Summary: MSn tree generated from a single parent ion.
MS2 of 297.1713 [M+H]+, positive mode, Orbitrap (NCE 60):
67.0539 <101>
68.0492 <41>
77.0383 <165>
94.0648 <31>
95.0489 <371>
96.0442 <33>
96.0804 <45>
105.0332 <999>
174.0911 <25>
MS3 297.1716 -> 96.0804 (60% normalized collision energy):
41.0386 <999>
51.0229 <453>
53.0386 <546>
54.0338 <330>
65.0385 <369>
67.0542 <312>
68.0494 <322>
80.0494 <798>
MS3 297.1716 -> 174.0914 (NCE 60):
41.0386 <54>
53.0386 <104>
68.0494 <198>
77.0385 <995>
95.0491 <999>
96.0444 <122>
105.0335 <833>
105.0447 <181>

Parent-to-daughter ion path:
C17H21N4O+ -(C11H11N3O)-> C6H10N+
C17H21N4O+ -(C6H9N3)-> C11H12NO+
What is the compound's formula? C17H20N4O
Can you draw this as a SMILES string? O=C(c1ccccc1)N1CCC(Cn2cc(C3CC3)nn2)C1
